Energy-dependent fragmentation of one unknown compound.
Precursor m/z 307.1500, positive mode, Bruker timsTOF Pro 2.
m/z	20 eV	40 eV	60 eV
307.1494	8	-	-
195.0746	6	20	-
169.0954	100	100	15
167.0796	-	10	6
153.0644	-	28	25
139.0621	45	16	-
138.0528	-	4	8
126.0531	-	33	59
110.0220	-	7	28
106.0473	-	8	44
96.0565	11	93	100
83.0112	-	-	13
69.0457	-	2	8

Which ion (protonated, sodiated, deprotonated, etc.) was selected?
[M+H]+
Q: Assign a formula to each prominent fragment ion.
195.0746 C7H10F3N2O+, 169.0954 C6H12F3N2+, 153.0644 C5H8F3N2+, 139.0621 C5H7N4O+, 126.0531 C4H7F3N+, 110.0220 C3H3F3N+, 106.0473 C4H6F2N+, 83.0112 C2H2F3+
Formula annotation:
C11H17F3N6O
Translate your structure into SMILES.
C(NC(=O)N1CCN(CC(F)(F)F)CC1)c1ncn(C)n1
